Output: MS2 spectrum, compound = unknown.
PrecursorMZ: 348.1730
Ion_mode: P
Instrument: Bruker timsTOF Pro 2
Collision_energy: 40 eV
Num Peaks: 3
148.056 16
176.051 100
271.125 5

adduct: [M+H]+
formula: C18H22FN3O3
smiles: C(C(=O)NC)C1(O)CCCN(Cc2ccc(-c3ncco3)cc2F)C1
